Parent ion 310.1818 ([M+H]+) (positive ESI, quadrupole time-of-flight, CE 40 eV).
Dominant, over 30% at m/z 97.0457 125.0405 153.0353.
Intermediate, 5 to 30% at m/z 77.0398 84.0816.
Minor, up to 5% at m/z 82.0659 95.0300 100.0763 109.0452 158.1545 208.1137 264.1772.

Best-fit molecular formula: C17H24FNO3
Predicted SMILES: CC(C)COC1CCN(C(C(=O)O)c2ccc(F)cc2)CC1
Any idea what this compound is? 2-(4-fluorophenyl)-2-[4-(2-methylpropoxy)piperidin-1-yl]acetic acid
